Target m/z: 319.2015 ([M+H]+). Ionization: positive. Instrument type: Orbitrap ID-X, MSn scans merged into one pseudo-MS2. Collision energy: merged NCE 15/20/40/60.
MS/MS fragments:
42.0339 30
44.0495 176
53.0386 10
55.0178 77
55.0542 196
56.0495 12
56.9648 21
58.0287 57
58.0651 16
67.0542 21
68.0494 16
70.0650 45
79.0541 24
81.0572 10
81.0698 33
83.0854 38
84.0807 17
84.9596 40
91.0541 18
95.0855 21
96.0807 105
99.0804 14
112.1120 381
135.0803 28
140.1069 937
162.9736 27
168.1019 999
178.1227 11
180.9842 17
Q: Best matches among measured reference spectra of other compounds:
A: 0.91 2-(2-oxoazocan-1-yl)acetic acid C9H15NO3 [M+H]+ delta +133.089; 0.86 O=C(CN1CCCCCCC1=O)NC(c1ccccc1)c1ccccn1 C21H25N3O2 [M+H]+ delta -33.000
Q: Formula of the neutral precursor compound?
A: C18H26N2O3
Q: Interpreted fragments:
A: 168.1019 C9H14NO2+, 140.1069 C8H14NO+, 112.1120 C7H14N+
Q: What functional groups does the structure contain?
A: amide; lactam; benzene ring
Q: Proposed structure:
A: CCOc1ccccc1CNC(=O)CN1CCCCCCC1=O
